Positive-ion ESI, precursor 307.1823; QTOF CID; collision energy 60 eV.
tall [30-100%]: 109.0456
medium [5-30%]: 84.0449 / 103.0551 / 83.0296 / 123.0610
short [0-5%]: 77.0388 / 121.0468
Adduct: [M+H]+
Neutral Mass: 306.1744
Precursor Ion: C17H24FN2O2+
Fragments: 123.0610 C8H8F+, 109.0456 C7H6F+, 84.0449 C4H6NO+, 77.0388 C6H5+
Diagnostic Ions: 109.0456 = fluorobenzyl; 77.0388 = phenyl
Formula: C17H23FN2O2
Rdbe: 7
Groups: amide; lactam; benzene ring; aryl fluoride
Name: N-[1-(4-fluorophenyl)-3,3-dimethylbutyl]-5-oxopyrrolidine-2-carboxamide
Smiles: CC(C)(C)CC(NC(=O)C1CCC(=O)N1)c1ccc(F)cc1
